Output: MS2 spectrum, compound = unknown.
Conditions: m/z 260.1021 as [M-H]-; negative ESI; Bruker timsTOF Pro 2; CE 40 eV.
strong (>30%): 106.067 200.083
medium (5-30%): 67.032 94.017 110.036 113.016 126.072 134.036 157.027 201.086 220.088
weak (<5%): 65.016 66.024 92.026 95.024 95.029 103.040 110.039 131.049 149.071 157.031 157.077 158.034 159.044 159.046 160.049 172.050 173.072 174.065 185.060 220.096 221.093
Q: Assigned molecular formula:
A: C11H14F3N3O
Q: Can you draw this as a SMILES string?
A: O=C(c1cnc[nH]1)N1CCCC(CC(F)(F)F)C1
Q: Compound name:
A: 1-(1H-imidazole-5-carbonyl)-3-(2,2,2-trifluoroethyl)piperidine
